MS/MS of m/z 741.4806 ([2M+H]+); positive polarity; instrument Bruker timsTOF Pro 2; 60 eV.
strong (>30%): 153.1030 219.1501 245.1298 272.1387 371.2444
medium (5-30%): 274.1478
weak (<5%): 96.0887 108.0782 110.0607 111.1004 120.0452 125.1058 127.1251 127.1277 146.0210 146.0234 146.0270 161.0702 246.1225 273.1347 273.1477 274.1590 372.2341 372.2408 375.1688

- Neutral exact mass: 370.2369
- Best-fit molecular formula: C21H30N4O2
- functional_groups: amide, secondary amine, urea, benzene ring, piperidine, pyrrolidine
- Give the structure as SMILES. CC1CCCCN1C(=O)c1ccc(NC(=O)N2CC3CCNCC3C2)cc1
